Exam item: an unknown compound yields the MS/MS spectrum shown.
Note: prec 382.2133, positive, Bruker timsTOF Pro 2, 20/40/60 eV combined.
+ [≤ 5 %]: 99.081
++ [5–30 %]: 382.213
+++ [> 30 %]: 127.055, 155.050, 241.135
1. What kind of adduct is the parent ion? [M+H]+
2. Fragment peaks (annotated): 241.135 C15H17N2O+, 155.050 C11H7O+, 127.055 C10H7+
3. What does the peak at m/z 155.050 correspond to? C11H7O+
4. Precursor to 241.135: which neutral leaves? C7H11NO2
5. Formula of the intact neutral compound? C22H27N3O3
6. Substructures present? amide, urea, benzene ring, piperazine
7. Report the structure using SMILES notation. c12ccccc1c(C(=O)N1CCN(C(=O)NC(C)C3CCCO3)CC1)ccc2
